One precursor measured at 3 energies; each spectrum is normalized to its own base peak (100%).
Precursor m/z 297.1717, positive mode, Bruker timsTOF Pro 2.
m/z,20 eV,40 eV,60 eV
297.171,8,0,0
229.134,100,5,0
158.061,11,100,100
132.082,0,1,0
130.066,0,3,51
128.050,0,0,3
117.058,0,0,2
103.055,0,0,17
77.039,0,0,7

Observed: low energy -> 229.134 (C14H17N2O+) base peak; high energy -> 158.061 (C10H8NO+) base peak.
Adduct	[M+H]+
Fragments	229.134 C14H17N2O+, 158.061 C10H8NO+, 130.066 C9H8N+
Formula	C17H20N4O
Name	N-[3-(1H-imidazol-1-yl)-2-methylpropyl]-2-methyl-1H-indole-3-carboxamide
Smiles	Cc1[nH]c2ccccc2c1C(=O)NCC(C)Cn1ccnc1
